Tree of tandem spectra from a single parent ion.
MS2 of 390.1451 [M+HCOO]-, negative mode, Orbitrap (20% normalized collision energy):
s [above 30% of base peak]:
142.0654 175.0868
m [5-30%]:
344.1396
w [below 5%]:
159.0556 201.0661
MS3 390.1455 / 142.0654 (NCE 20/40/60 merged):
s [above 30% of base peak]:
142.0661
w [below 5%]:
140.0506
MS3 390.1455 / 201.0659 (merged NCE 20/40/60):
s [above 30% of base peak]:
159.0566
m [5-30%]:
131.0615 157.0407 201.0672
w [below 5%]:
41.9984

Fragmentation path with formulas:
C22H20N3O4-, minus C12H12N2O4 gives C10H8N-
C22H20N3O4-, minus C11H11NO2 gives C11H9N2O2-
Formula: C21H19N3O2
Smiles: c1ccc2cccc(NC(=O)Nc3ccc4c(c3)CCN4C(C)=O)c2c1
